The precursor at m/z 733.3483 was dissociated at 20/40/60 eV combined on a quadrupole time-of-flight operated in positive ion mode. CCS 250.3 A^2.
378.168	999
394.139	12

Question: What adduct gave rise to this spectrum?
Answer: [2M+Na]+
Question: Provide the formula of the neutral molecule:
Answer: C21H25NO4
